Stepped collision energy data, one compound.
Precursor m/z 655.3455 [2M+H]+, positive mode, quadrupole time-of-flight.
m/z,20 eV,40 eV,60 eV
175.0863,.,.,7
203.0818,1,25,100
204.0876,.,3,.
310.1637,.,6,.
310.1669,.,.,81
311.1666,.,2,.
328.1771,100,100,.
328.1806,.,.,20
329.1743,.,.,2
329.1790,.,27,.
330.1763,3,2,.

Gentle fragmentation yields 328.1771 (C17H22N5O2+) as the main ion, while stronger fragmentation makes 203.0818 (C11H11N2O2+) the main ion.
{"fragments": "328.1771 C17H22N5O2+, 310.1669 C17H20N5O+, 203.0818 C11H11N2O2+", "formula": "C17H21N5O2", "smiles": "CCCc1cc(NC(=O)c2cccc(N3CCCNC3=O)c2)n[nH]1"}
